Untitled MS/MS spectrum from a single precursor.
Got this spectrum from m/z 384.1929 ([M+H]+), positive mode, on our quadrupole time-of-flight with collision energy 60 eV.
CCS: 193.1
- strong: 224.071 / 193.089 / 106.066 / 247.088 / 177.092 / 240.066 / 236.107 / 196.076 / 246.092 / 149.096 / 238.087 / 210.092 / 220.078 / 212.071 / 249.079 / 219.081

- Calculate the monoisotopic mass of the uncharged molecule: 383.1845
- Elemental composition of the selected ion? C21H26N3O4+
- Fragment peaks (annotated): 247.088 C16H11N2O+; 246.092 C17H12NO+; 236.107 C16H14NO+; 224.071 C14H10NO2+; 196.076 C13H10NO+; 193.089 C14H11N+; 177.092 C11H13O2+; 106.066 C7H8N+
- Neutral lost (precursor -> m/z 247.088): C5H15NO3
- Identify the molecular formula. C21H25N3O4
- Which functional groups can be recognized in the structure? amide; methoxy; aniline nitrogen; benzene ring
- Give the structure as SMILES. COc1cc(CNc2cccc(C(=O)N(C)CC(N)=O)c2)c2c(c1)CC(C)O2
